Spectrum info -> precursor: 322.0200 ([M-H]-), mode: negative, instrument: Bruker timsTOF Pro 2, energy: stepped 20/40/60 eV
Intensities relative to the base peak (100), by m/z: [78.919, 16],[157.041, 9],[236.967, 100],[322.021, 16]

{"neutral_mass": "323.0269", "precursor_ion": "C13H13BrN3O2-", "fragments": "236.967 C9H6BrN2O-; 157.041 C9H5N2O-; 78.919 Br-", "diagnostic_ions": "78.919 = bromide", "formula": "C13H14BrN3O2", "rdbe": "8", "groups": "amide; benzene ring; pyrimidine; aryl bromide", "smiles": "CC(C)NC(=O)Cc1nc2cc(Br)ccc2c(=O)[nH]1"}
